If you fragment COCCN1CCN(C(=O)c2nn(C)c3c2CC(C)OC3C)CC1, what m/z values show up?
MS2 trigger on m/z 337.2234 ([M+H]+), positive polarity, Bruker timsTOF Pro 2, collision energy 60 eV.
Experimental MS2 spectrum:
(80.0497,0.05);(94.0651,0.05);(148.0874,0.05);(149.0713,1.00);(192.1133,0.03);(193.0975,0.14)
CCS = 190.3
